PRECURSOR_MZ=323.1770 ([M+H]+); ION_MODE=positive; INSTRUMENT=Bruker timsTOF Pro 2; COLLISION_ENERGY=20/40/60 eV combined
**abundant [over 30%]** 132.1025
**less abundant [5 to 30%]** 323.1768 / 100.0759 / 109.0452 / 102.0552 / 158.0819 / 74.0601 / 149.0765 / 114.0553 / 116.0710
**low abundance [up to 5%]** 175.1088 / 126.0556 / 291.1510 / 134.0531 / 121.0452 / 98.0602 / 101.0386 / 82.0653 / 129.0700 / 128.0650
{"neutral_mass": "322.1693", "precursor_ion": "C17H24FN2O3+", "fragments": "132.1025 C6H14NO2+; 109.0452 C7H6F+; 100.0759 C5H10NO+", "diagnostic_ions": "109.0452 = fluorobenzyl, 100.0759 = methylene-morpholinium", "formula": "C17H23FN2O3", "rdbe": "7", "groups": "methoxy, urea, benzene ring, morpholine, aryl fluoride", "smiles": "COCC1CN(C(=O)NCC2(c3ccccc3F)CC2)CCO1", "name": "N-{[1-(2-fluorophenyl)cyclopropyl]methyl}-2-(methoxymethyl)morpholine-4-carboxamide"}
